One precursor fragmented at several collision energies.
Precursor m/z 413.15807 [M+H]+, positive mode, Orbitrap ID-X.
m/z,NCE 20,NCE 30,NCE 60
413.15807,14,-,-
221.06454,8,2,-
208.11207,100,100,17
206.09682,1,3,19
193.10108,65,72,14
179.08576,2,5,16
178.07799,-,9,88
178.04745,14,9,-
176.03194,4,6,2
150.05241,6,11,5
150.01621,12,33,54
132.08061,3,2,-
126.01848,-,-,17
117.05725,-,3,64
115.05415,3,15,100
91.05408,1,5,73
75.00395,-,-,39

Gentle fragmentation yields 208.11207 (C15H14N+) as the main ion, while stronger fragmentation makes 115.05415 (C9H7+) the main ion.
Q: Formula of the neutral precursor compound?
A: C22H19F3N4O
Q: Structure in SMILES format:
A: O=C(c1nnn(C2CC2)c1C(F)(F)F)N1Cc2ccccc2C(c2ccccc2)C1
